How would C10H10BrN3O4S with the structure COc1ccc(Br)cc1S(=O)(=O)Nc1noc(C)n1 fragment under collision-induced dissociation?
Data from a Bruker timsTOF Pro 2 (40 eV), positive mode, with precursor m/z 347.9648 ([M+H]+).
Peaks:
| m/z | rel. int. | ion |
|---|---|---|
| 200.9557 | 3 |  |
| 182.9547 | 9 |  |
| 169.9357 | 8 |  |
| 158.9634 | 15 |  |
| 154.9496 | 100 | C6H4Br+ |
| 106.0414 | 12 |  |
| 105.0339 | 3 | C7H5O+ |
| 94.0413 | 18 |  |
| 78.0464 | 61 | C6H6+ |
| 77.0388 | 27 | C6H5+ |
| 76.0305 | 3 | C6H4+ |
| 75.0243 | 2 | C6H3+ |
CCS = 165.4
